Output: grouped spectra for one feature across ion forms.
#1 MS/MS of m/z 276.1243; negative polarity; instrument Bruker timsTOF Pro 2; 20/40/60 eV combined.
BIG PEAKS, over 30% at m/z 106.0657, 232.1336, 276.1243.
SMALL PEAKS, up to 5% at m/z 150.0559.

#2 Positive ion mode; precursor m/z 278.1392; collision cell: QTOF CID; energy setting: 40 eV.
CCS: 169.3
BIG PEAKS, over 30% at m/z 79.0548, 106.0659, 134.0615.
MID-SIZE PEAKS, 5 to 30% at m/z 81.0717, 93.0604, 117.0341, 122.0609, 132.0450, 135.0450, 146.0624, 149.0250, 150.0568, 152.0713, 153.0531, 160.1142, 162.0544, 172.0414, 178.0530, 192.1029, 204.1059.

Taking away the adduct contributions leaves 277.1316 from 276.1243 as [M-H]-; 277.1319 from 278.1392 as [M+H]+.
Write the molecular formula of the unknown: C15H19NO4
MS2 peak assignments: from the [M-H]- precursor, 232.1336 C14H18NO2-, 150.0559 C8H8NO2-, 106.0657 C7H8N-
Structure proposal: Cc1cc(NC(=O)C2CCOC(C)C2)ccc1C(=O)O
